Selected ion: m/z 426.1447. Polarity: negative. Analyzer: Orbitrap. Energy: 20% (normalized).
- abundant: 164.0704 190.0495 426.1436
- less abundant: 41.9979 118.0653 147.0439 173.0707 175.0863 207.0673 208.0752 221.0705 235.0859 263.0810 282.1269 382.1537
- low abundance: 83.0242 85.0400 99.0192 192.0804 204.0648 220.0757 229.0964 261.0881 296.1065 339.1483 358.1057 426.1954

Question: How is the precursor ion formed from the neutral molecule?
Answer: [M-H]-
Question: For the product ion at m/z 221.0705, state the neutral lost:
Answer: C11H11NO3
Question: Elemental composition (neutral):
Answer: C25H21N3O4
Question: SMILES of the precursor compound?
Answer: O=C(Cn1nc(-c2cccc3ccccc23)ccc1=O)NC(Cc1ccccc1)C(=O)O
